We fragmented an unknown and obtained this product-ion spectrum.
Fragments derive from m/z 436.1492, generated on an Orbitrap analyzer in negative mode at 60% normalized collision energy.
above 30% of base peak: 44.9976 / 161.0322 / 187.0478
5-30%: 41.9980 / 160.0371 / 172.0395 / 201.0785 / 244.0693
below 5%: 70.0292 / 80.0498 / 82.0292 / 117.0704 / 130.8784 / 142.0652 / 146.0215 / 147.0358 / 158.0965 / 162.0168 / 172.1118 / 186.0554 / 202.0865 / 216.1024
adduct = [M+HCOO]-
neutral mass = 391.1508
formula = C20H20F3N3O2
groups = amide; lactam; benzene ring; pyridine; piperazine; trifluoromethyl
smiles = CCC(C(=O)N1CCN(c2ccnc(C(F)(F)F)c2)C(=O)C1)c1ccccc1
